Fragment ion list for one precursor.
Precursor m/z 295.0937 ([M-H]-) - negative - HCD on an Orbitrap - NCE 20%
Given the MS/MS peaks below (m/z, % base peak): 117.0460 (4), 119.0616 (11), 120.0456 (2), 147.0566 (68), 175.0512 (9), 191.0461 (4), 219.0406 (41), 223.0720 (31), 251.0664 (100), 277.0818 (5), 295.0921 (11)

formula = C13H16N2O6
smiles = COC(=O)C(NC(=O)c1cccc(NC=O)c1O)C(C)O
name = N--Formylantimycic acid methyl ester
